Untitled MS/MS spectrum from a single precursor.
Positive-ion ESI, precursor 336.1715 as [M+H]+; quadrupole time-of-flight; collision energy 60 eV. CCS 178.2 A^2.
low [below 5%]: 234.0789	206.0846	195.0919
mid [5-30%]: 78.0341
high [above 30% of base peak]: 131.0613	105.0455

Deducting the [M+H]+ adduct from the precursor gives 336.1715 - 1.0073 = 335.1642 Da.
Elemental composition C20H21N3O2 (+2.5 ppm, RDBE 12), picked from 37 formulas within 10 ppm.
Interpretation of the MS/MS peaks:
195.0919 C13H11N2+, loss of C7H11NO2
131.0613 C8H7N2+, loss of C12H15NO2
78.0341 C5H4N+, loss of C15H18N2O2
Substructures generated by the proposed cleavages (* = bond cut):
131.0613 *Cc1cn2ccccc2n1
Pretty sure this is N-cyclopropyl-N-ethyl-3-({imidazo[1,2-a]pyridin-2-yl}methoxy)benzamide, C20H21N3O2, SMILES CCN(C(=O)c1cccc(OCc2cn3ccccc3n2)c1)C1CC1.
